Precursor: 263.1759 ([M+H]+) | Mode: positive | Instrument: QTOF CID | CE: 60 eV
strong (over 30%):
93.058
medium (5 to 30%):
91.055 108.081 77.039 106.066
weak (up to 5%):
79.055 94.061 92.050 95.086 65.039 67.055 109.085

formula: C15H22N2O2
smiles: Cc1c(NC(C)C2CCOCC2)cccc1C(N)=O
